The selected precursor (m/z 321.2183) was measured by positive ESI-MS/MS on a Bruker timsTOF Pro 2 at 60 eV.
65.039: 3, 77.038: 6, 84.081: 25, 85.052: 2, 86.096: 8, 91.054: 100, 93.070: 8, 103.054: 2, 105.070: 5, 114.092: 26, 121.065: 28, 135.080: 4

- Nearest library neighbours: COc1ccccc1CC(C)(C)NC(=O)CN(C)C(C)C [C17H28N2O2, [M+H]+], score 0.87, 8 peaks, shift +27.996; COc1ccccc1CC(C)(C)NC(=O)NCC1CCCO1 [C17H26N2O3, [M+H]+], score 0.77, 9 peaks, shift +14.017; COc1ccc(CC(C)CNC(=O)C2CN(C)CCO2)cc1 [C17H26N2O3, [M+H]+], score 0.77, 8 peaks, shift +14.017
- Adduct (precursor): [M+H]+
- Which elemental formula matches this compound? C18H28N2O3
- Annotate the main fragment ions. 121.065 C8H9O+, 114.092 C6H12NO+, 91.054 C7H7+
- Identify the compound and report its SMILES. CCN1CCOC(C(=O)NC(C)(C)Cc2ccccc2OC)C1
